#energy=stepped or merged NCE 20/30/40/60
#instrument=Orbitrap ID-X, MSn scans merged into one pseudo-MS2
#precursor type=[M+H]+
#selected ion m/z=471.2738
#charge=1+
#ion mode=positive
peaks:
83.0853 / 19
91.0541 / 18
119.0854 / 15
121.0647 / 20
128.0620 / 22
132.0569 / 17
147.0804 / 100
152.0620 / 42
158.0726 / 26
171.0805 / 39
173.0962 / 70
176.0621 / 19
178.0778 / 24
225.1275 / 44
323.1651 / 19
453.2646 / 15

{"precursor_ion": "C28H39O6+", "fragments": "225.1275 C16H17O+, 173.0962 C12H13O+, 147.0804 C10H11O+", "formula": "C28H38O6", "rdbe": "10", "class": "Lipids and lipid-like molecules > Steroids and steroid derivatives > Hydroxysteroids", "groups": "ketone; alcohol; steroid-type tetracycle", "name": "Desisobutyrylciclesonide", "smiles": "CC12C=CC(=O)C=C1CCC1C2C(O)CC2(C)C1CC1OC(C3CCCCC3)OC12C(=O)CO"}
